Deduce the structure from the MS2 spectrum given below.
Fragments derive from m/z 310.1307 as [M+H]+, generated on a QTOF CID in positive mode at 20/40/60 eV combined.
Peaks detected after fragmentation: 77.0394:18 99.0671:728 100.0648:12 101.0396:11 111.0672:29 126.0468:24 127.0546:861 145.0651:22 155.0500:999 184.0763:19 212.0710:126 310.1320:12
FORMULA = C16H15N5O2
SMILES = c12ccccc1ccc(C(=O)NCC(=O)Nc1n[nH]c(C)n1)c2
NAME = N-(5-methyl-1H-1,2,4-triazol-3-yl)-2-[(naphthalen-2-yl)formamido]acetamide
